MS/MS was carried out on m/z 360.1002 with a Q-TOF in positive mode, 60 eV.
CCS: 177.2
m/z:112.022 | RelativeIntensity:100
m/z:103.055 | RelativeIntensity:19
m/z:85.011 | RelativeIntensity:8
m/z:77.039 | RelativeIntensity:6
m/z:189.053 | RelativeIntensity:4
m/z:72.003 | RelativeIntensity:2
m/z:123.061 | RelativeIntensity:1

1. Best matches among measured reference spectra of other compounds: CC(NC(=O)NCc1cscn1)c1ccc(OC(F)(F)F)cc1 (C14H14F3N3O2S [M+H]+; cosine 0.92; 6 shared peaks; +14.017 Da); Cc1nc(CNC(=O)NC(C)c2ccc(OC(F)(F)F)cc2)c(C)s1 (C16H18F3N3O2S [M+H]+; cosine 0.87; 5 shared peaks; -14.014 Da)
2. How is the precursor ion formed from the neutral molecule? [M+H]+
3. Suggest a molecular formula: C15H16F3N3O2S
4. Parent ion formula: C15H17F3N3O2S+
5. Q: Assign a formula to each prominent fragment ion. 189.053 C9H8F3O+; 112.022 C5H6NS+
6. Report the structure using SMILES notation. Cc1cnc(CNC(=O)NC(C)c2ccc(OC(F)(F)F)cc2)s1
